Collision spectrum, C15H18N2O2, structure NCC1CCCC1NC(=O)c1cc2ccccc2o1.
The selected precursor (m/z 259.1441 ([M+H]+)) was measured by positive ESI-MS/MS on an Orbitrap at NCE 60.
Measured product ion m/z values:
79.054 67
81.070 158
89.038 181
91.054 49
119.049 27
145.028 999
162.055 23
